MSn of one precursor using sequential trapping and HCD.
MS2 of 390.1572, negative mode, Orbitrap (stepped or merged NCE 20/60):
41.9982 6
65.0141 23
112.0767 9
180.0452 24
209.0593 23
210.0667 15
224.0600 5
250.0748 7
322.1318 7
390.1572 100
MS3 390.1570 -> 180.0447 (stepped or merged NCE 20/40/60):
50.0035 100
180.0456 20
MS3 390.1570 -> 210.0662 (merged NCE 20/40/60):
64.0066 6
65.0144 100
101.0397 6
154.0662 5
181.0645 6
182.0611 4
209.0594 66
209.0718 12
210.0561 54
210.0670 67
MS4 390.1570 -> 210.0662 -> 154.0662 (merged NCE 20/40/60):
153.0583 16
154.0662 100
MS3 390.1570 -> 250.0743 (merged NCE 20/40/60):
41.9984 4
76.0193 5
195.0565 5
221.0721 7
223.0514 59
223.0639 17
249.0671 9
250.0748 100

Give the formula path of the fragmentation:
C21H20N5O3- -(C9H12N2O2)-> C12H8N3O- -(CN2O)-> C11H8N-
C21H20N5O3- -(C8H12O2)-> C13H8N5O-
- Which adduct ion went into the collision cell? [M-H]-
- So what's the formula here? C21H21N5O3
- What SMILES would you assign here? O=C(c1cc2nc(-c3ccccc3)cc(=O)n2[nH]1)N1CCN(C(=O)C2CC2)CC1
